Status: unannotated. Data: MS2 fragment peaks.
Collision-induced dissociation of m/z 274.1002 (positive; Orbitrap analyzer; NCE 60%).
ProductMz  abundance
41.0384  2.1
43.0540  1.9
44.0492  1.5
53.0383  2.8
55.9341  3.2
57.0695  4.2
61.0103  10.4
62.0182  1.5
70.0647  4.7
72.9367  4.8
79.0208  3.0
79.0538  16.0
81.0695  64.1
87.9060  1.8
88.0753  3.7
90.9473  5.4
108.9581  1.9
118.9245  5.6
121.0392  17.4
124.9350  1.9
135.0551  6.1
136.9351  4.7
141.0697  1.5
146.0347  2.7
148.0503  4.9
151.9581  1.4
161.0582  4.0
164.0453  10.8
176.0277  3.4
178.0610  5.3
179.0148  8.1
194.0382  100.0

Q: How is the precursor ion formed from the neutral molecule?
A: [M+H-H2O]+
Q: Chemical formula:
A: C14H17N3O2S
Q: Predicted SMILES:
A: CSc1ncc2ccc(=O)n(C3CCCC3(C)O)c2n1
Q: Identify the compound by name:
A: 8-((1S,2S)-2-Hydroxy-2-methylcyclopentyl)-2-(methylthio)pyrido[2,3-d]pyrimidin-7(8H)-one
